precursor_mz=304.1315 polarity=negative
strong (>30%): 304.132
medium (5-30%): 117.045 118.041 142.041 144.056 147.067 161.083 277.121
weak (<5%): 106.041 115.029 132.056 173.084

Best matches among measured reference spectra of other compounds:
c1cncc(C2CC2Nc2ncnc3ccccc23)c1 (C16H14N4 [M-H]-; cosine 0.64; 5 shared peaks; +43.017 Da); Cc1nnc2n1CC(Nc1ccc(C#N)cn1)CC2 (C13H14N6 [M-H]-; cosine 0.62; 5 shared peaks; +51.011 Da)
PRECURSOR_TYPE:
[M-H]-
Molecular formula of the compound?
C16H15N7
SMILES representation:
Cc1cc2c(N3CC(Nc4ncccc4C#N)C3)nccn2n1
MS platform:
Bruker timsTOF Pro 2
Energy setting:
20/40/60 eV combined
CCS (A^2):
177.9
